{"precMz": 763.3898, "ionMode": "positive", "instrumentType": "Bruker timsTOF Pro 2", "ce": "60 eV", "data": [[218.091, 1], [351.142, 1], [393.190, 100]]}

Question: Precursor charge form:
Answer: [2M+Na]+
Question: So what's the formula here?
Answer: C20H26N4O3
Question: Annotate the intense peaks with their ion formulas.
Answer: 393.190 C20H26N4NaO3+
Question: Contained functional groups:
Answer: amide, lactam, benzene ring, pyrazole
Question: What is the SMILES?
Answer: C(CC)Oc1cn(-c2ccccc2)nc1C(=O)NC1CC(=O)N(C(C)C)C1
Question: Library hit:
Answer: N-[5-oxo-1-(propan-2-yl)pyrrolidin-3-yl]-1-phenyl-4-propoxy-1H-pyrazole-3-carboxamide
